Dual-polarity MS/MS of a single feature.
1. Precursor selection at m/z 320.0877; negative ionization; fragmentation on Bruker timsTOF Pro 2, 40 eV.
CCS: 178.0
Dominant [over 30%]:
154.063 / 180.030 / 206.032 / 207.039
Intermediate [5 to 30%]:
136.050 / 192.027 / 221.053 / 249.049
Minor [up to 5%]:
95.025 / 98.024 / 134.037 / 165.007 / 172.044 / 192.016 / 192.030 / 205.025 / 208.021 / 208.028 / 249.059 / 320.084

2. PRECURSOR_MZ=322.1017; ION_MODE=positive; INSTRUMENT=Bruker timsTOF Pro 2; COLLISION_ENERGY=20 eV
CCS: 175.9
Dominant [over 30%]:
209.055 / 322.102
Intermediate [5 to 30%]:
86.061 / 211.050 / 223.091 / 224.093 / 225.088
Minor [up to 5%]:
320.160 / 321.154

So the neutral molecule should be 321.0950 from 320.0877 as [M-H]-; 321.0944 from 322.1017 as [M+H]+.
{"formula": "C15H16FN3O2S", "fragments": "from the [M+H]+ precursor, 209.055 C10H10FN2S+; 86.061 C4H8NO+", "smiles": "Cc1sc(NC(=O)C2CC(O)CN2)nc1-c1ccc(F)cc1"}
